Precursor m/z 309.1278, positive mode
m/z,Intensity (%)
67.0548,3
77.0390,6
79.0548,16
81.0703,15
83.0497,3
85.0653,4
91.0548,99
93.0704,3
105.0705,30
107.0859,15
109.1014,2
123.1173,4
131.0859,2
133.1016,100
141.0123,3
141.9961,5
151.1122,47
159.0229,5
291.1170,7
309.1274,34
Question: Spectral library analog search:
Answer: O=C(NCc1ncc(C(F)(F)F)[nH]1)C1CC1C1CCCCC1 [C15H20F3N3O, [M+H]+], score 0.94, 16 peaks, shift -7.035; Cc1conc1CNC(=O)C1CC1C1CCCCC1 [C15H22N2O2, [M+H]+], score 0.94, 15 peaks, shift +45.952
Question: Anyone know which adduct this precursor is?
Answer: [M+H]+
Question: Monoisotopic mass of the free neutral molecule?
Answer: 308.1195
Question: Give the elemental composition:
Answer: C15H20N2O3S
Question: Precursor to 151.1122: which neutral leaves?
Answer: C5H6N2O2S
Question: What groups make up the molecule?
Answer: carboxylic acid, amide, thiazole
Question: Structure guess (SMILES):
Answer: O=C(O)c1csc(CNC(=O)C2CC2C2CCCCC2)n1
Question: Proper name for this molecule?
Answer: 2-{[(2-cyclohexylcyclopropyl)formamido]methyl}-1,3-thiazole-4-carboxylic acid
Question: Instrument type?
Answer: Bruker timsTOF Pro 2
Question: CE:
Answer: 20/40/60 eV combined
Question: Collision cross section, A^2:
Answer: 177.9
